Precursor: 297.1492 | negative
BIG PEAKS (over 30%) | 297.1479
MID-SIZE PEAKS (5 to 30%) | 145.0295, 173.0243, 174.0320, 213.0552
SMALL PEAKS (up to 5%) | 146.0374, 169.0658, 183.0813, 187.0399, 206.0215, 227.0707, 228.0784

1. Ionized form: [M-H]-
2. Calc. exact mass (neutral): 298.1569
3. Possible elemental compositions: C17H24F2S (-0.7 ppm), C19H22O3 (-1.4 ppm), C14H23ClN4O (+1.5 ppm), C13H23N4O2P (+2.1 ppm), C12H19FN6O2 (+3.8 ppm); 14 CHNOPSFCl formulas within 5 ppm
4. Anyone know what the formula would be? C19H22O3
5. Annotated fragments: 213.0552 C13H9O3-, 174.0320 C10H6O3-, 173.0243 C10H5O3-, 145.0295 C9H5O2-
6. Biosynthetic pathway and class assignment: Shikimates and Phenylpropanoids > Coumarins > Simple coumarins
7. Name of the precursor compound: 8-geranylumbelliferone
8. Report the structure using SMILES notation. c1(O)ccc2ccc(=O)oc2c1CC=C(C)CCC=C(C)C
9. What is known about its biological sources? Atalantia buxifolia, Boronia lanceolata, among others
10. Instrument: Orbitrap ID-X, MSn scans merged into one pseudo-MS2
11. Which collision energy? NCE 20/40/45/60 merged
